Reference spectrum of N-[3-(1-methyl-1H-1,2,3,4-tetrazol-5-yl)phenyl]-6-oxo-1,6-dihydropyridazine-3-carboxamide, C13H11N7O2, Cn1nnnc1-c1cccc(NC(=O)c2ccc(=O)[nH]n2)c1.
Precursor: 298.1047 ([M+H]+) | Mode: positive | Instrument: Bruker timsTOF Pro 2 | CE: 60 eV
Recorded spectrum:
80.0135 40
90.0344 706
102.0345 146
116.0370 82
117.0452 267
118.0290 121
132.0449 134
144.0323 350
159.0560 999
CCS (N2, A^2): 172.8
